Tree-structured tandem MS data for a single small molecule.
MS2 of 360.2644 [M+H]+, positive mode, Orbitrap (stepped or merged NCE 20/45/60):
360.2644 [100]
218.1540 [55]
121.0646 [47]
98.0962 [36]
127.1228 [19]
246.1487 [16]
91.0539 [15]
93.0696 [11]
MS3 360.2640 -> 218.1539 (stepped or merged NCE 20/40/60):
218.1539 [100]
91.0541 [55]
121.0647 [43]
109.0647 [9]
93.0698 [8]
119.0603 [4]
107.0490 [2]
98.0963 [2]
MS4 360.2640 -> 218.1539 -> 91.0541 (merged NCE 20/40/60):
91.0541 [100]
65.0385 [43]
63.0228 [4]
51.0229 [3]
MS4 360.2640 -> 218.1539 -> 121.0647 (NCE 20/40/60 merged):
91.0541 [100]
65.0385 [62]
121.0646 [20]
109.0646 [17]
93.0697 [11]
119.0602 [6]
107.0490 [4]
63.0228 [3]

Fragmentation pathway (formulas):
C21H34N3O2+ -(C7H14N2O)-> C14H20NO+ -(C7H13NO)-> C7H7+
C21H34N3O2+ -(C7H14N2O)-> C14H20NO+ -(C6H11N)-> C8H9O+
FORMULA: C21H33N3O2
SMILES: Cc1ccccc1OCC(=O)N1CCC(CN2CCN(C)CC2C)CC1
